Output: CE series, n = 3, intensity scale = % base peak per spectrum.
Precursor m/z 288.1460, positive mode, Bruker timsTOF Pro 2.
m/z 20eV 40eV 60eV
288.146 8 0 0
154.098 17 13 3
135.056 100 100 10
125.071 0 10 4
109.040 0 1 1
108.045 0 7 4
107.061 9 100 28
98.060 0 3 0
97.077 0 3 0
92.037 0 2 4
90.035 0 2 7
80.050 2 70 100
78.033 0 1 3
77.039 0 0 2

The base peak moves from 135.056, C7H7N2O+, at the lowest energy to 80.050, C5H6N+, at the highest.
{"adduct": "[M+H]+", "formula": "C14H17N5O2", "smiles": "Cc1noc(C2CCN(C(=O)c3c[nH]nc3C3CC3)C2)n1"}
